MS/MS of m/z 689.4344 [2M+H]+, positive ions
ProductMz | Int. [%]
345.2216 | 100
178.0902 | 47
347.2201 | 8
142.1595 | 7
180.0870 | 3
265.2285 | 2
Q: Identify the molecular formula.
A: C17H32N2O3S
Q: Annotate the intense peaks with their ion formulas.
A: 178.0902 C7H16NO2S+, 142.1595 C9H20N+
Q: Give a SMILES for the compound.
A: C1C(CC)CCCC1CNC(=O)NC1CCCC(S(C)(=O)=O)C1
Q: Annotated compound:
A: 3-[(3-ethylcyclohexyl)methyl]-1-(3-methanesulfonylcyclohexyl)urea
Q: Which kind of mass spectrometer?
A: Bruker timsTOF Pro 2
Q: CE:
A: 40 eV
Q: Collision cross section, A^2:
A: 271.2
